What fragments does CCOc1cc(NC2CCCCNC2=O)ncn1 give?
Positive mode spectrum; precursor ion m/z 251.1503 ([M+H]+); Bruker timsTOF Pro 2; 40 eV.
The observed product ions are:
84.0820, 999 | 94.0659, 54 | 108.0452, 124 | 108.0814, 27 | 111.0924, 21 | 112.0515, 712 | 112.0765, 315 | 136.0765, 270 | 140.0822, 127 | 150.0670, 24 | 151.0875, 208 | 178.0977, 71 | 179.0823, 387 | 223.1200, 37
